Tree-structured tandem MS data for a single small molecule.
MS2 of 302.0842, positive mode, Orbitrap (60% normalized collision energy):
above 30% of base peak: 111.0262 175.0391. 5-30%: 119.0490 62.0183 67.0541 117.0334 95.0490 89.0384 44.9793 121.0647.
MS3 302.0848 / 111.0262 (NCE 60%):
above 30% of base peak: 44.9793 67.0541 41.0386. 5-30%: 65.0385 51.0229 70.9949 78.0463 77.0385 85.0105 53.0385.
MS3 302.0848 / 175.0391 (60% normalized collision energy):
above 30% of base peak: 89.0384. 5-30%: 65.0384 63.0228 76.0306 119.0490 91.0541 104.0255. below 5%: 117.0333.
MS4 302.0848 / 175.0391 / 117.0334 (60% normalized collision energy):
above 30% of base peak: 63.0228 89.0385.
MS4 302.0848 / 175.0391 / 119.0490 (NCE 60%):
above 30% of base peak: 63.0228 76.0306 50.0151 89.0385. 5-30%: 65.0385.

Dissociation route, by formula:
C16H16NO3S+, minus C10H9NO3 gives C6H7S+
C16H16NO3S+, minus C6H9NS gives C10H7O3+, minus C2H2O2 gives C8H5O+
C16H16NO3S+, minus C6H9NS gives C10H7O3+, minus C2O2 gives C8H7O+
1. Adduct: [M+H]+
2. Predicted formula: C16H15NO3S
3. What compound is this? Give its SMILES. COc1cccc2cc(C(=O)NCCc3ccsc3)oc12
